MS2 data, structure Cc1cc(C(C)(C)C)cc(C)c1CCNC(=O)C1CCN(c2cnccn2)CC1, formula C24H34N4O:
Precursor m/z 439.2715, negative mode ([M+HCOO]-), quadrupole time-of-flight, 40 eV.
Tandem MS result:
strong (>30%): 393.266 [C24H33N4O-] 298.218 [C20H28NO-] 175.149 [C13H19-] 94.041 [C4H4N3-]
medium (5-30%): 162.104 [C9H12N3-]
weak (<5%): 339.203
Ion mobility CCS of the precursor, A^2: 225.4
